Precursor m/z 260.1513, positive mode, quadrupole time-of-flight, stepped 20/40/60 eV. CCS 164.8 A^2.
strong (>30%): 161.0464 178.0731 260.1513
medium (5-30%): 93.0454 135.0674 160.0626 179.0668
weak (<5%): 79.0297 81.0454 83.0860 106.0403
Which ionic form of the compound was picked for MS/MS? [M+H]+
Composition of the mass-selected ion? C13H18N5O+
Label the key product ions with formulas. 178.0731 C7H8N5O+, 161.0464 C7H5N4O+, 160.0626 C7H6N5+, 135.0674 C6H7N4+
Q: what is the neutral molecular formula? C13H17N5O
Calculate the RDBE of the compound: 8
Functional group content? amide; pyrimidine
Write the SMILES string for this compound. C(NC(=O)c1nc2nccc(C)n2n1)C1CCCC1
